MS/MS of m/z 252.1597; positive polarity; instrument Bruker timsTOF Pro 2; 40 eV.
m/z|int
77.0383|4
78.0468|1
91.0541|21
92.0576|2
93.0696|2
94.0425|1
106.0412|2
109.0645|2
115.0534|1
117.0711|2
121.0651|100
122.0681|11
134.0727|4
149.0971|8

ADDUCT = [M+H]+
FORMULA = C14H21NO3
GROUPS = carboxylic acid, methoxy, tertiary amine, benzene ring
SMILES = CCN(CC(=O)O)C(C)Cc1ccc(OC)cc1
NAME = 2-{ethyl[1-(4-methoxyphenyl)propan-2-yl]amino}acetic acid
